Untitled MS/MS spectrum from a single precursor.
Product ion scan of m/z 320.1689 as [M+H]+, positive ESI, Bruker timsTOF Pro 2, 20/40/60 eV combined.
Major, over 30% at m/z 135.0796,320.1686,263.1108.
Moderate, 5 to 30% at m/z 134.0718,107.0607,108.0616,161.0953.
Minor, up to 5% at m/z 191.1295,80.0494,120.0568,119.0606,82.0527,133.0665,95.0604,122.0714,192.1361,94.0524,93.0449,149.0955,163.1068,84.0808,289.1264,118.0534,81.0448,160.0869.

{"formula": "C16H19F2N5", "smiles": "CN1CCN(c2ncc(CNc3ccc(F)cc3F)cn2)CC1"}
